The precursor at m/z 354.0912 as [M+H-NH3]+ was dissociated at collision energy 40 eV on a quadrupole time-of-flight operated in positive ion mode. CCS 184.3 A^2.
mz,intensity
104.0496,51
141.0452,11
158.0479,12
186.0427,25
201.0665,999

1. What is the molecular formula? C18H18N4O3S
2. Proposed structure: c1(OC)cn(-c2ccccc2)nc1C(=O)Nc1sc(C)c(C)c1C(N)=O
3. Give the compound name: N-(3-carbamoyl-4,5-dimethylthiophen-2-yl)-4-methoxy-1-phenyl-1H-pyrazole-3-carboxamide
